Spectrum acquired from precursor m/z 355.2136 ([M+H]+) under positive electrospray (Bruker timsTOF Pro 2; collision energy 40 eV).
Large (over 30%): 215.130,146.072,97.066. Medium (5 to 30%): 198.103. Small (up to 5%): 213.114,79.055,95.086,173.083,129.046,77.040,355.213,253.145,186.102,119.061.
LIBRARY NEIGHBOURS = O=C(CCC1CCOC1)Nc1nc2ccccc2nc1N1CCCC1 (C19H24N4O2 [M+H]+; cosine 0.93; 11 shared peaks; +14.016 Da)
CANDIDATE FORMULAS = C12H28ClFN8O (+1.3 ppm), C20H26N4O2 (+2.1 ppm), C19H31ClN2O2 (-3.1 ppm), C12H30N6O4S (+3.9 ppm); 39 CHNOPSFCl formulas within 10 ppm
FORMULA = C20H26N4O2
FRAGMENTS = 215.130 C12H15N4+; 146.072 C8H8N3+; 97.066 C6H9O+
NAME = 3-(oxan-3-yl)-N-[3-(pyrrolidin-1-yl)quinoxalin-2-yl]propanamide
SMILES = O=C(CCC1CCCOC1)Nc1nc2ccccc2nc1N1CCCC1
